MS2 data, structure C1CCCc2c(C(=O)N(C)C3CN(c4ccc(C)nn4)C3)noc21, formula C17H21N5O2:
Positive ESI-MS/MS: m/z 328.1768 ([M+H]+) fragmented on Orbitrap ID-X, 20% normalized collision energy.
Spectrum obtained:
	[110.0707,3]
	[122.0707,15]
	[148.0864,26]
	[205.1080,4]
	[207.1125,8]
	[219.1125,9]
	[328.1767,100]
